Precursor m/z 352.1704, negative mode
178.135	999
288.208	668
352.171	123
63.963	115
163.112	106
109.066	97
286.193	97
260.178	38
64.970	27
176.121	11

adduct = [M-H]-
formula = C17H27N3O3S
fragments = 288.208 C17H26N3O-, 286.193 C17H24N3O-, 178.135 C10H16N3-, 109.066 C7H9O-, 63.963 O2S-
smiles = Cn1nc(C2CCCCC2)cc1NC(=O)CC1CCCS(=O)(=O)C1
instrument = Bruker timsTOF Pro 2
collision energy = 40 eV
ccs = 196.6
